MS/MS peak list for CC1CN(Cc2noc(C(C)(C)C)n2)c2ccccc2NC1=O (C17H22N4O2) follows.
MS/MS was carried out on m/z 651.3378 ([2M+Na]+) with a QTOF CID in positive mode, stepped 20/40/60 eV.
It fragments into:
133.0768/174|189.1027/343|211.0853/82|337.1641/999
